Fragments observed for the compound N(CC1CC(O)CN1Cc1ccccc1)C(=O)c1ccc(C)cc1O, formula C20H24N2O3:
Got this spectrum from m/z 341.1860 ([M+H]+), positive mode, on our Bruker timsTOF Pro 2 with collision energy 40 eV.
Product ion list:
**above 30% of base peak** 91.0547 135.0445 190.1232
**5-30%** 172.1121
**below 5%** 100.0757 207.1495
CCS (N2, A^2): 181.9
